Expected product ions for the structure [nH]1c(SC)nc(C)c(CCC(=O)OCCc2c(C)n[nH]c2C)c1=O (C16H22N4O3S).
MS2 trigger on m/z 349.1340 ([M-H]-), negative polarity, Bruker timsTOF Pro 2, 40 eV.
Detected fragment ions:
137.0714 8
139.0884 5
161.0361 6
167.0287 18
168.0366 5
178.9929 4
181.0444 44
183.0600 68
194.0158 52
207.0225 5
209.0388 100
227.0502 11
CCS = 179.1
